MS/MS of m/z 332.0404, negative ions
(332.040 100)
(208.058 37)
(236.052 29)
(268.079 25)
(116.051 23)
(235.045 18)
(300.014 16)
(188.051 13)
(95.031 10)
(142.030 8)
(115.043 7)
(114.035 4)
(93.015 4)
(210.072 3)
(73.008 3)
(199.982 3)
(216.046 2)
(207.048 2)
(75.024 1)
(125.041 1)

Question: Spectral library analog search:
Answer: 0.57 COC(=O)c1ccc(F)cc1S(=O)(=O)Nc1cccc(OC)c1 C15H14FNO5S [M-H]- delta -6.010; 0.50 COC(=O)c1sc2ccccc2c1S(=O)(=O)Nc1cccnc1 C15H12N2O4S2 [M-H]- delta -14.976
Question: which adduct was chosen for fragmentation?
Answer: [M-H]-
Question: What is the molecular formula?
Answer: C16H12FNO4S
Question: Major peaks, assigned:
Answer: 300.014 C15H7FNO3S-, 116.051 C8H6N-, 115.043 C8H5N-, 114.035 C8H4N-, 95.031 C6H4F-, 93.015 C6H2F-
Question: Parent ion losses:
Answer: CH4O (methanol) to 300.014
Question: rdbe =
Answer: 11
Question: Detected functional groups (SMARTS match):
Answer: ester, methoxy, aniline nitrogen, sulfonamide, benzene ring, aryl fluoride, alkyne
Question: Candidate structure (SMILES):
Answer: C#Cc1cccc(NS(=O)(=O)c2cc(F)ccc2C(=O)OC)c1
Question: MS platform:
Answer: Bruker timsTOF Pro 2
Question: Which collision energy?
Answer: stepped 20/40/60 eV
Question: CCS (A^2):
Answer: 169.7
